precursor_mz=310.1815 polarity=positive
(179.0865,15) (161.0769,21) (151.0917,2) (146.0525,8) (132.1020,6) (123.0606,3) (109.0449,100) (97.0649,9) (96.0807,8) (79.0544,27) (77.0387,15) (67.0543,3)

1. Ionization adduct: [M+H]+
2. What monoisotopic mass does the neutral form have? 309.1740
3. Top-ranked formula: C17H24FNO3
4. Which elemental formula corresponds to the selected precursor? C17H25FNO3+
5. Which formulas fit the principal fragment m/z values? 179.0865 C11H12FO+, 161.0769 C11H10F+, 146.0525 C10H7F+, 109.0449 C7H6F+, 97.0649 C6H9O+, 96.0807 C6H10N+, 79.0544 C6H7+, 77.0387 C6H5+
6. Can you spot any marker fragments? 109.0449 = fluorobenzyl; 77.0387 = phenyl
7. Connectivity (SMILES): CC(CC(=O)NC1CC(CO)(CO)C1)Cc1cccc(F)c1
8. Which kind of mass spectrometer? Bruker timsTOF Pro 2
9. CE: 40 eV
10. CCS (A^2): 170.7
